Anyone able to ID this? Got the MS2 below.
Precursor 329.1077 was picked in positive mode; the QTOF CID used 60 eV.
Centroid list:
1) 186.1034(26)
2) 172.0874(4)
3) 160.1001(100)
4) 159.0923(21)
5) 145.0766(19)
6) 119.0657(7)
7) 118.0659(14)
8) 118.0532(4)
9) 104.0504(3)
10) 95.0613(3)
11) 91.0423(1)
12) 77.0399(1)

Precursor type [M+H]+; M(neutral) = 329.1077 - 1.0073 = 328.1004 Da.
Of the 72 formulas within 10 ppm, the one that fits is C16H16N4O2S (+3.1 ppm, RDBE 11).
Observed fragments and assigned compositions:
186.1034 C11H12N3+, loss of C5H5NO2S
172.0874 C10H10N3+, loss of C6H7NO2S
159.0923 C10H11N2+, loss of C6H6N2O2S
95.0613 C5H7N2+, loss of C11H10N2O2S
Explained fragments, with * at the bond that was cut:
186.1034 *Nc1cccc(-c2nc(C)c(C)[nH]2)c1
95.0613 *c1nc(C)c(C)[nH]1
Here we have N-[3-(4,5-dimethyl-1H-imidazol-2-yl)phenyl]pyridine-3-sulfonamide, C16H16N4O2S, whose SMILES is Cc1nc(-c2cccc(NS(=O)(=O)c3cccnc3)c2)[nH]c1C.
